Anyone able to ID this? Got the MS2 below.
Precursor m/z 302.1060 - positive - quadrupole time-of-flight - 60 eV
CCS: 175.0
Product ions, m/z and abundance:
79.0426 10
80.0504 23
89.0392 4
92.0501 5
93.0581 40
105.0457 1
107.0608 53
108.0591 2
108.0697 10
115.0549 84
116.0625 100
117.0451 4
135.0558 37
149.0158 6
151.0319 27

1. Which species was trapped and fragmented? [M+H]+
2. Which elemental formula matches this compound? C16H16ClN3O
3. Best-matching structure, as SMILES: O=C(NCc1ccncc1)NC1CCc2cc(Cl)ccc21
